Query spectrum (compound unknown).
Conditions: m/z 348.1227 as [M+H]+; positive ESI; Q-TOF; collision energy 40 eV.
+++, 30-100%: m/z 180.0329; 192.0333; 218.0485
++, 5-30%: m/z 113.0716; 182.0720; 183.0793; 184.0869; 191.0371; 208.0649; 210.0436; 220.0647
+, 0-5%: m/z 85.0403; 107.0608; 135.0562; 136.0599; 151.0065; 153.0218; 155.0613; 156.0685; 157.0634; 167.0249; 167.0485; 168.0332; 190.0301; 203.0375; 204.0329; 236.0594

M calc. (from [M+H]+): 348.1227 - 1.0073 = 347.1154 Da
Of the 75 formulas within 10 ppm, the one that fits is C16H18ClN5O2 (+1.5 ppm, RDBE 10).
Identify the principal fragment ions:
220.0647 C11H11ClN3+, loss of C5H8N2O2
218.0485 C11H9ClN3+, loss of C5H10N2O2
208.0649 C10H11ClN3+, loss of C6H8N2O2
192.0333 C9H7ClN3+, loss of C7H12N2O2
182.0720 C11H8N3+, loss of C5H11ClN2O2
180.0329 C8H7ClN3+, loss of C8H12N2O2
113.0716 C5H9N2O+, loss of C11H10ClN3O
Fragment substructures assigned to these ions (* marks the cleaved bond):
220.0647 *C1CN(c2nc(C)c(C#N)cc2Cl)CC1*
218.0485 *C1CN(c2nc(C)c(C#N)cc2Cl)CC1*
192.0333 *CN(C*)c1nc(C)c(C#N)cc1Cl
113.0716 *Oc1cnn(CC)c1
The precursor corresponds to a C16H18ClN5O2 species with structure CCn1cc(OC2CN(c3nc(C)c(C#N)cc3Cl)CC2O)cn1.
